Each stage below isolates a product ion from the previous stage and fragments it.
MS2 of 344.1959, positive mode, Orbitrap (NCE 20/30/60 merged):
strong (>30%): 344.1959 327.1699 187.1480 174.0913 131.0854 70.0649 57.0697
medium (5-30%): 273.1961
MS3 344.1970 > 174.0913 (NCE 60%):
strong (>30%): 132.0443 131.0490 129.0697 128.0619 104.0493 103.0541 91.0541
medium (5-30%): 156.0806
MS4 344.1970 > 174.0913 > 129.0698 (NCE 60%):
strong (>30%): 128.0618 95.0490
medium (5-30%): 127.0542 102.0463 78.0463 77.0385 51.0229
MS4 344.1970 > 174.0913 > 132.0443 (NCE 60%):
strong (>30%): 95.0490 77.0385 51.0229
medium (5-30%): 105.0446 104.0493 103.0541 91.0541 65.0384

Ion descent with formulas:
C19H26N3O3+ -(C8H14N2O2)-> C11H12NO+ -(CH3NO)-> C10H9+
C19H26N3O3+ -(C8H14N2O2)-> C11H12NO+ -(C3H6)-> C8H6NO+
1. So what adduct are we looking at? [M+H]+
2. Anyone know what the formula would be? C19H25N3O3
3. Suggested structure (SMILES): CC(C)(C)c1ccc(C2CCCN2C(=O)CC2NC(=O)NC2=O)cc1
